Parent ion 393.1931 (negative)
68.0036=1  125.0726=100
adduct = [M-H]-
neutral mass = 394.2005
formula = C22H26N4O3
precursor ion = C22H25N4O3-
fragments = 125.0726 C6H9N2O-
rdbe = 12
smiles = CC(C)(C)c1nc(CN2CCN(C(=O)c3cc4ccccc4cc3O)CC2)no1
instrument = Bruker timsTOF Pro 2
collision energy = 40 eV
ccs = 197.6
